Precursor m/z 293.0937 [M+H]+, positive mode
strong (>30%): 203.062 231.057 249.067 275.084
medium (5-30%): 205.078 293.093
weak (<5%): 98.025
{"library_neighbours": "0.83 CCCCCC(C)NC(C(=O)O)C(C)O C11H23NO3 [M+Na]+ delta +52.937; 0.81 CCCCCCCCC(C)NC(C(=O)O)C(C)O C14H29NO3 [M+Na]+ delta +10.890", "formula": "C14H13FN2O4", "precursor_ion": "C14H14FN2O4+", "rdbe": "9", "groups": "ester, alcohol, benzene ring, aryl fluoride", "smiles": "Cc1cc(=O)c(C(=O)OCCO)nn1-c1ccccc1F", "instrument": "Bruker timsTOF Pro 2", "collision_energy": "20 eV", "ccs": "160.8"}
